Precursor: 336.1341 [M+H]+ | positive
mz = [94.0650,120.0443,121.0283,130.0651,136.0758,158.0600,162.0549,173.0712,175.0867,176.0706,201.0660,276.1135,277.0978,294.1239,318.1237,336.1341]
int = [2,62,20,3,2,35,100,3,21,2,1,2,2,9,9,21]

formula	C19H17N3O3
fragments	162.0549 C9H8NO2+; 158.0600 C10H8NO+; 120.0443 C7H6NO+
smiles	CC(=O)Nc1ccc(C(=O)NCc2cncc(-c3ccco3)c2)cc1
instrument	Orbitrap ID-X
collision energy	45% (normalized)
